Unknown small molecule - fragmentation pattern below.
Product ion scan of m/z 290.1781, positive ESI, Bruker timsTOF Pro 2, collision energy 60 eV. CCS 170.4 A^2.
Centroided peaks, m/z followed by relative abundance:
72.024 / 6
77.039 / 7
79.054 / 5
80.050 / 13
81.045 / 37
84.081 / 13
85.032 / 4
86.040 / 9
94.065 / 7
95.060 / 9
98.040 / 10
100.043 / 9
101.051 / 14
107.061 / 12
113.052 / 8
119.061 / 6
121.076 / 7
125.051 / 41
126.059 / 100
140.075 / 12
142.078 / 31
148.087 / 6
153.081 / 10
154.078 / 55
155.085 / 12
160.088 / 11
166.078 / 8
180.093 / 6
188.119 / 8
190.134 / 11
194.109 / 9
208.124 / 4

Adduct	[M+H]+
Precursor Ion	C15H21FN5+
Formula	C15H20FN5
Rdbe	8
Smiles	Cc1nc(C)c(F)c(N2CCC(Cc3ccn[nH]3)CC2)n1
